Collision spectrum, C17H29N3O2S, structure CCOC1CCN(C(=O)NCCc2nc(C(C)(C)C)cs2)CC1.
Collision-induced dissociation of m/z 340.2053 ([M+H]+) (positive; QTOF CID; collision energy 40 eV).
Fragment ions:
84.081 14
128.071 6
153.061 6
155.077 4
168.085 63
170.081 4
211.091 100
213.088 5
